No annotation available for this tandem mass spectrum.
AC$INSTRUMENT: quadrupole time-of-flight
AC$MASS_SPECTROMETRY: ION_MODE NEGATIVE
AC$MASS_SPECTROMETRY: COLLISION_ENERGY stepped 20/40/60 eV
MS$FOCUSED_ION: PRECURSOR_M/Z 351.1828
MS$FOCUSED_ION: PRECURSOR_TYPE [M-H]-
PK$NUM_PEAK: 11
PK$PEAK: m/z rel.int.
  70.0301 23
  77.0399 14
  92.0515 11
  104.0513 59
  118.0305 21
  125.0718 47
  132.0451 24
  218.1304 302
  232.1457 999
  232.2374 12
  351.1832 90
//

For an [M-H]- ion, the uncharged species has mass 351.1828 + 1.0073 = 352.1901 Da.
Candidate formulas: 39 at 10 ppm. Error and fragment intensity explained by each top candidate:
C20H24N4O2 +0.4 ppm, 99%
C13H24N10S -1.5 ppm, 99%
C15H25ClN8 +2.9 ppm, 99%
C16H20N10 +8.1 ppm, 99%
Fragment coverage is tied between C20H24N4O2 and C16H20N10; the assignment is C20H24N4O2 (+0.4 ppm, RDBE 11).
Assigned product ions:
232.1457 C13H18N3O-, loss of C7H5NO
218.1304 C12H16N3O-, loss of C8H7NO
125.0718 C6H9N2O-, loss of C14H14N2O
104.0513 C7H6N-, loss of C13H17N3O2
Proposed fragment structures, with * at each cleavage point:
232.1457 *N1CCC(NC(=O)NCc2ccccc2)CC1
218.1304 *NC1CCN(C(=O)Nc2ccccc2)CC1
104.0513 *NCc1ccccc1
Record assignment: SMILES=O=C(NCc1ccccc1)NC1CCN(C(=O)Nc2ccccc2)CC1; formula=C20H24N4O2
